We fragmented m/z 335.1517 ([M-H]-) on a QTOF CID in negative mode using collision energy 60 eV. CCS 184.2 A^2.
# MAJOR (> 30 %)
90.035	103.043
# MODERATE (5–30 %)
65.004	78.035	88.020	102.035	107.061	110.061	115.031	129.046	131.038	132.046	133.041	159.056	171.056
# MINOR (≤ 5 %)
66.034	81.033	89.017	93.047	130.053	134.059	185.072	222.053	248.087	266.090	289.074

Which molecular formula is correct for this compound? C19H20N4O2. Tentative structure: o1nc(CCC)c2c(C(=O)Nc3ncccc3C)cc(C3CC3)nc12. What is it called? 6-cyclopropyl-N-(3-methylpyridin-2-yl)-3-propyl-[1,2]oxazolo[5,4-b]pyridine-4-carboxamide.
